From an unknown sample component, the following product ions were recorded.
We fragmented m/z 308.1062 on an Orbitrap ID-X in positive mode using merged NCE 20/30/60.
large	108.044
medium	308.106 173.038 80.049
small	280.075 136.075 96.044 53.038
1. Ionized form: [M+H]+
2. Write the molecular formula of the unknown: C14H17N3O3S
3. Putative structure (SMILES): C(c1cccnc1OCC)N(C)S(=O)(=O)c1cccnc1
4. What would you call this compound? N-[(2-ETHOXYPYRIDIN-3-YL)METHYL]-N-METHYLPYRIDINE-3-SULFONAMIDE
